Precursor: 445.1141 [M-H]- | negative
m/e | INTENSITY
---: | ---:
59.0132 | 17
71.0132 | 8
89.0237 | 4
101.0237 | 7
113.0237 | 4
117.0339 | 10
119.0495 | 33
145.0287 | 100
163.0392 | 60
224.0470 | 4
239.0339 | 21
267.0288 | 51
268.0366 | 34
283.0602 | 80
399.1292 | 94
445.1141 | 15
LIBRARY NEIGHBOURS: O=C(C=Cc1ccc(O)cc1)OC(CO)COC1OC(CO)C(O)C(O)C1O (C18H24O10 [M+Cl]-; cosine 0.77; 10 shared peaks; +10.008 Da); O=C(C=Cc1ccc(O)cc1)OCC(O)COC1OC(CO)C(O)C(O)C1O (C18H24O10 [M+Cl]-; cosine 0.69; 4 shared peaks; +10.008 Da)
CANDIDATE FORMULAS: C22H22O10 (+0.2 ppm), C18H22Cl2F2N6O (+3.0 ppm), C17H22F4O9 (+3.1 ppm), C19H28ClN2O4PS (+4.0 ppm); 153 CHNOPSFCl formulas within 5 ppm
FORMULA: C22H22O10
FRAGMENTS: 283.0602 C16H11O5-, 268.0366 C15H8O5-, 267.0288 C15H7O5-, 239.0339 C14H7O4-, 163.0392 C9H7O3-, 145.0287 C9H5O2-, 71.0132 C3H3O2-, 59.0132 C2H3O2-
CLASS: Phenylpropanoids and polyketides / Flavonoids
SMILES: COc1c(OC2OC(CO)C(O)C(O)C2O)cc2oc(-c3ccccc3)cc(=O)c2c1O
NAME: Oroxylin 7-O-glucoside
INSTRUMENT: Orbitrap ID-X
COLLISION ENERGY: NCE 20/30/60 merged
